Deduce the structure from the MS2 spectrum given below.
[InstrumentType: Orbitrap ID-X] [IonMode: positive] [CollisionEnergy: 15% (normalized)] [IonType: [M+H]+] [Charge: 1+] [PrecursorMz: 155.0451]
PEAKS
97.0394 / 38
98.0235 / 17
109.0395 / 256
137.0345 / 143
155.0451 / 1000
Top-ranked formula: C6H6N2O3. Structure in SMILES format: O=C(O)Cn1cccnc1=O.
